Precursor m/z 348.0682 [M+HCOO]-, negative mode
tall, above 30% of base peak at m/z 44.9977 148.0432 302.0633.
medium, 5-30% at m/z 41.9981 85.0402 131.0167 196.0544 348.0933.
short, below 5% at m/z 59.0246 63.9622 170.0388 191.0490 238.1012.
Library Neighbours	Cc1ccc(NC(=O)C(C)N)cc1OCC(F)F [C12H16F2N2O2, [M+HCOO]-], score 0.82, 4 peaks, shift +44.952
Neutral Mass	303.0711
Formula	C11H17N3O3S2
Neutral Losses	CH2O2 (formic acid from the adduct) to 302.0633
Rdbe	5
Groups	sulfone; urea; thiazole
Smiles	C1(C)CS(=O)(=O)CCN1C(=O)NCCc1nccs1
Instrument	Orbitrap ID-X
Collision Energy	20% (normalized)
